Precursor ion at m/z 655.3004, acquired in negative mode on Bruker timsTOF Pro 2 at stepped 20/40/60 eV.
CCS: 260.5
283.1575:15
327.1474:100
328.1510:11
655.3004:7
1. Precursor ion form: [2M-H]-
2. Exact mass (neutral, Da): 328.1535
3. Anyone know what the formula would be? C17H20N4O3
4. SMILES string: CC(C)c1nc2n(n1)CC(NC(=O)c1cccc(C(=O)O)c1)CC2
